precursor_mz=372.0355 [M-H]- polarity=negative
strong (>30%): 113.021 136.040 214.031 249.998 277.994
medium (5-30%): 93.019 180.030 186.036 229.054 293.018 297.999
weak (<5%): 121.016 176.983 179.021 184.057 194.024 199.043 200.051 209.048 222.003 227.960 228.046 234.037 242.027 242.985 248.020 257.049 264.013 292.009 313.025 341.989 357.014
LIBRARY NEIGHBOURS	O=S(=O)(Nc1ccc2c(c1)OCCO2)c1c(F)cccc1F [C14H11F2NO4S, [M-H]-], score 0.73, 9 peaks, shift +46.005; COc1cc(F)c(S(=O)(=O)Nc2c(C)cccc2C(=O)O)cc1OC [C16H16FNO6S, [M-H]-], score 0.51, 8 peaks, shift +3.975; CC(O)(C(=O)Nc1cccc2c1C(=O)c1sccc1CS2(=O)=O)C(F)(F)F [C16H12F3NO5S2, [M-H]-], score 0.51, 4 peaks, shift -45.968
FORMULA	C15H13F2NO6S
FRAGMENTS	297.999 C12H6F2NO4S-, 292.009 C13H7FNO4S-, 180.030 C8H6NO4-, 136.040 C7H6NO2-, 113.021 C6H3F2-
NAME	3-(2,6-difluorobenzenesulfonamido)-4,5-dimethoxybenzoic acid
SMILES	COc1cc(C(=O)O)cc(NS(=O)(=O)c2c(F)cccc2F)c1OC
INSTRUMENT	Bruker timsTOF Pro 2
COLLISION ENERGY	40 eV
CCS	175.5
